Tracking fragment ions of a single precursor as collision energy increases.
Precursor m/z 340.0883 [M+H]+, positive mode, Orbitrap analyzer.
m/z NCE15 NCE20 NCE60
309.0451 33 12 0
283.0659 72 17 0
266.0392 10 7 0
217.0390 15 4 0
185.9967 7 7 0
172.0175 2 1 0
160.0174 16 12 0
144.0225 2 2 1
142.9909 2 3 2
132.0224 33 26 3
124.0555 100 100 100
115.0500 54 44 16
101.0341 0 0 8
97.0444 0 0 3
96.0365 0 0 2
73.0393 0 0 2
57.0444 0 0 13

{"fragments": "309.0451 C12H10FN4O3S+; 283.0659 C11H12FN4O2S+; 266.0392 C11H9FN3O2S+; 217.0390 C6H9N4O3S+; 160.0174 C4H6N3O2S+; 132.0224 C3H6N3OS+; 124.0555 C7H7FN+; 115.0500 C4H7N2O2+", "formula": "C13H14FN5O3S", "smiles": "CNC(=O)NC(=O)CSc1nnc(CNc2ccc(F)cc2)o1"}
